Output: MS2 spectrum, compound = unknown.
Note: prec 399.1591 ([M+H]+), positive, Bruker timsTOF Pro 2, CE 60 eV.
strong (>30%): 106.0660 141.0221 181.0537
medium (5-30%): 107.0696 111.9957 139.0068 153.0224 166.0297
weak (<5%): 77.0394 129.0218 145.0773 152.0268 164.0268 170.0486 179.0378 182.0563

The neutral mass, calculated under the [M+H]+ assumption, is 399.1591 - 1.0073 = 398.1518 Da.
Of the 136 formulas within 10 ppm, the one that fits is C21H23ClN4O2 (+2.2 ppm, RDBE 12).
Annotated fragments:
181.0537 C9H10ClN2+, loss of C12H14N2O2
179.0378 C9H8ClN2+, loss of C12H16N2O2
153.0224 C7H6ClN2+, loss of C14H18N2O2
141.0221 C6H6ClN2+, loss of C15H18N2O2
139.0068 C6H4ClN2+, loss of C15H20N2O2
111.9957 C5H3ClN+, loss of C16H21N3O2
106.0660 C7H8N+, loss of C14H16ClN3O2
Fragments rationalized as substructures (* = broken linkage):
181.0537 *C1CCN(c2ncccc2Cl)C1
179.0378 *C1CCN(c2ncccc2Cl)C1
111.9957 *c1ncccc1Cl
106.0660 *Cc1ccc(N*)cc1
Best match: O=C(Cc1ccc(NC(=O)C2CC2)cc1)NC1CCN(c2ncccc2Cl)C1 [C21H23ClN4O2]
Other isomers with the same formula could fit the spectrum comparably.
